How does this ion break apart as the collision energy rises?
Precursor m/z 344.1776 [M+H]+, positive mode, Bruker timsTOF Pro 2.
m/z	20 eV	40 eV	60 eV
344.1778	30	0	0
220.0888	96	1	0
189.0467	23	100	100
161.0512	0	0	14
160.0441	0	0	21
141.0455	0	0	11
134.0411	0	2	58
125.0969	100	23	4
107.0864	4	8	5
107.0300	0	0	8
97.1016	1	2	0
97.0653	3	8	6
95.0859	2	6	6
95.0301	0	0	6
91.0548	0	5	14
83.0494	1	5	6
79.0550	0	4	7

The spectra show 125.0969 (C8H13O+) as the strongest signal at low energy, with 189.0467 (C10H6FN2O+) taking its place at high energy.
Q: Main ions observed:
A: 220.0888 C11H11FN3O+; 189.0467 C10H6FN2O+; 161.0512 C9H6FN2+; 160.0441 C9H5FN2+; 125.0969 C8H13O+; 91.0548 C7H7+
Q: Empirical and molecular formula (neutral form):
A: C19H22FN3O2
Q: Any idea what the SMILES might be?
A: CN(C(=O)c1ccn(-c2ccc(F)cc2)n1)C1C2CCOC2C1(C)C
Q: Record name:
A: N-{7,7-dimethyl-2-oxabicyclo[3.2.0]heptan-6-yl}-1-(4-fluorophenyl)-N-methyl-1H-pyrazole-3-carboxamide
